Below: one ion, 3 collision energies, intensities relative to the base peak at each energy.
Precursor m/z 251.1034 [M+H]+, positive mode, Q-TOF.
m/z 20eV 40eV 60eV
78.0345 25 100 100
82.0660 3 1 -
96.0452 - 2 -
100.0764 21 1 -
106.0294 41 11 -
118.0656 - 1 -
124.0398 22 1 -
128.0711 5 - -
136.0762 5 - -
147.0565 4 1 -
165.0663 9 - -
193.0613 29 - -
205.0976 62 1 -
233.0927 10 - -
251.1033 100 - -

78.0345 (C5H4N+) becomes the base peak at high energy, while 251.1033 (C12H15N2O4+) holds that role at low energy.
FRAGMENTS	205.0976 C11H13N2O2+; 193.0613 C9H9N2O3+; 124.0398 C6H6NO2+; 106.0294 C6H4NO+; 100.0764 C5H10NO+; 78.0345 C5H4N+
FORMULA	C12H14N2O4
SMILES	CC1CN(C(=O)c2ccccn2)CC(C(=O)O)O1
NAME	rac-(2R,6R)-6-methyl-4-(pyridine-2-carbonyl)morpholine-2-carboxylic acid
